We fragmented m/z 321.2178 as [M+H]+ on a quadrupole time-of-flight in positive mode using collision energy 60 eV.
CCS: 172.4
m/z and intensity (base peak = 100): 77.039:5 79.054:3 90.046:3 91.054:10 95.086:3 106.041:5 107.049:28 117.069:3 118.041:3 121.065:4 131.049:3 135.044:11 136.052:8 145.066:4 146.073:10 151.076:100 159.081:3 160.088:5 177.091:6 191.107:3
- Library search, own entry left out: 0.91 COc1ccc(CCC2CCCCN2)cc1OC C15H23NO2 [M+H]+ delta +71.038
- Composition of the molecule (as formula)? C18H28N2O3
- What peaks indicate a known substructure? 121.065 = methoxybenzyl; 107.049 = hydroxybenzyl; 91.054 = benzyl/tropylium; 77.039 = phenyl
- Output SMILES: COc1ccc(CCC2CCCCN2C(=O)CCN)cc1OC
